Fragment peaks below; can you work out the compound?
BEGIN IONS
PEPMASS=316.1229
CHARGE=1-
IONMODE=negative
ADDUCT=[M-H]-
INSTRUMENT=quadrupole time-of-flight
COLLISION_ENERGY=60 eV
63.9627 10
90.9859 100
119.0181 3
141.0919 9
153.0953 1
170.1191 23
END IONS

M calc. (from [M-H]-): 316.1229 + 1.0073 = 317.1302 Da
Q: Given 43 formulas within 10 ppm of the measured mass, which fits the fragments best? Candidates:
C14H23NO5S +1.5 ppm, 100%
C11H24FNO6S -2.1 ppm, 100%
C12H25F2NO2S2 +2.2 ppm, 100%
Tie-break: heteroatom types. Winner C14H23NO5S (+1.5 ppm, RDBE 4); runner-up C11H24FNO6S needs more element kinds.
With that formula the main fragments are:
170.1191 C9H16NO2-, loss of C5H6O3S
141.0919 C8H13O2-, loss of C6H9NO3S
90.9859 C2H3O2S-, loss of C12H19NO3
63.9627 O2S-, loss of C14H22NO3
Structure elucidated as O=C(O)C(CNC(=O)C1CCCS1(=O)=O)C1CCCCC1; its formula is C14H23NO5S.
